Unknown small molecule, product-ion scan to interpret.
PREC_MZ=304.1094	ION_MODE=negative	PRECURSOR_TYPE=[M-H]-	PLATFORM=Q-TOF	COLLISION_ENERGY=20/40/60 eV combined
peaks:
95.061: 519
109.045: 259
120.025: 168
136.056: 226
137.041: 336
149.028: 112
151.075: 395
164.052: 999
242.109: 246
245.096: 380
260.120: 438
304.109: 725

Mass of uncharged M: 305.1176
Detected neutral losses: CO2 (carbon dioxide) to 260.120
What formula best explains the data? C15H16FN3O3
Double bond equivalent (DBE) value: 9
What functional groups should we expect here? carboxylic acid; amide; benzene ring; pyrazole; aryl fluoride
Molecule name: 2-[1-(1,3-dimethyl-1H-pyrazol-5-yl)-N-[(4-fluorophenyl)methyl]formamido]acetic acid
Suggested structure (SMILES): O=C(O)CN(Cc1ccc(F)cc1)C(=O)c1cc(C)nn1C
